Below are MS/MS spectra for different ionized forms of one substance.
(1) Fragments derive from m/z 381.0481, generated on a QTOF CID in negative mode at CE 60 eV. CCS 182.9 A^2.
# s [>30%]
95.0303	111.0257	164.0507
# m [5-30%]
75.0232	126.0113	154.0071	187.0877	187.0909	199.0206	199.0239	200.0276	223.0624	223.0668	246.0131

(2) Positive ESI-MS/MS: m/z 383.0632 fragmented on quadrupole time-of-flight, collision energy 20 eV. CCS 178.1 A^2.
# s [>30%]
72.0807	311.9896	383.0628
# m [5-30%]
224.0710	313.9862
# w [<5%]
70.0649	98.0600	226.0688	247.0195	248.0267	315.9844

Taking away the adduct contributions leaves 382.0554 from 381.0481 as [M-H]-, 382.0559 from 383.0632 as [M+H]+.
{"formula": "C17H16ClFN2O3S", "fragments": "from the [M+H]+ precursor, 311.9896 C13H8ClFNO3S+; 72.0807 C4H10N+", "smiles": "O=C(c1ccc(Cl)cc1NS(=O)(=O)c1ccccc1F)N1CCCC1"}
